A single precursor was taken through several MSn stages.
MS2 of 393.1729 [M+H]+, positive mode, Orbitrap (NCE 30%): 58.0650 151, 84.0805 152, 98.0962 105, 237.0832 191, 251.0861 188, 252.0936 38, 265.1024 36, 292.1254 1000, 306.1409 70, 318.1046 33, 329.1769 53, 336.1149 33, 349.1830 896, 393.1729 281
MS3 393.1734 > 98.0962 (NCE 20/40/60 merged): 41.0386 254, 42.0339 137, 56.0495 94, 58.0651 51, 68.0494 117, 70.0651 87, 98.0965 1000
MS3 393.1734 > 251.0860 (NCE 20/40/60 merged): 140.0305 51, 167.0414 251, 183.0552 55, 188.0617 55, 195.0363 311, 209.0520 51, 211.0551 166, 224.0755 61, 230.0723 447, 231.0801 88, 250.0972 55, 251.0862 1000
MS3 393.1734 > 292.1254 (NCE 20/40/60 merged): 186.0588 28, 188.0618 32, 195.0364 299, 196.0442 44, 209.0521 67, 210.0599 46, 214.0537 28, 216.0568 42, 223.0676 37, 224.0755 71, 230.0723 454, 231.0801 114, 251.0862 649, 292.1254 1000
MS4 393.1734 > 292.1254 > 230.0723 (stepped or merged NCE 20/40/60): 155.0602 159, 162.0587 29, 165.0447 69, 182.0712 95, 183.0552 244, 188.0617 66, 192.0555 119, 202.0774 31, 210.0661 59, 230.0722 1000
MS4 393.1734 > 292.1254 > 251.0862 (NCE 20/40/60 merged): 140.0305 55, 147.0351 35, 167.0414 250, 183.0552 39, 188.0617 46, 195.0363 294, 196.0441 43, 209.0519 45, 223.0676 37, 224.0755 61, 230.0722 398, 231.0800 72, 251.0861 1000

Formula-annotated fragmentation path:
C19H23F2N4O3+ -(C13H11F2N3O3)-> C6H12N+
C19H23F2N4O3+ -(C4H7NO2)-> C15H16F2N3O+ -(C3H7F)-> C12H9FN3O+
C19H23F2N4O3+ -(C4H7NO2)-> C15H16F2N3O+ -(C3H5)-> C12H11F2N3O+
1. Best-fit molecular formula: C19H22F2N4O3
2. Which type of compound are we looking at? Quinolines and derivatives / Quinoline carboxylic acids
3. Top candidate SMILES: c1(F)c(N2CC(C)NC(C)C2)c(F)c(N)c2c(=O)c(C(=O)O)cn(C3CC3)c12
4. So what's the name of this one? sparfloxacin
